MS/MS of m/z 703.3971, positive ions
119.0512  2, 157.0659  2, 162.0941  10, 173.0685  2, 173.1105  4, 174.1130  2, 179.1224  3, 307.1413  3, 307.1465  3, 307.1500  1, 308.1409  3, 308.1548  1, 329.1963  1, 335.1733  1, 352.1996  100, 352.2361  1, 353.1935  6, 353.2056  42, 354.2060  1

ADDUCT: [2M+H]+
NEUTRAL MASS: 351.1947
FORMULA: C21H25N3O2
PRECURSOR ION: C42H51N6O4+
SMILES: CN(C)Cc1ccc(C(=O)NC2CCC(=O)NC2c2ccccc2)cc1
INSTRUMENT: Bruker timsTOF Pro 2
COLLISION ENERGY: 40 eV
CCS: 267.3
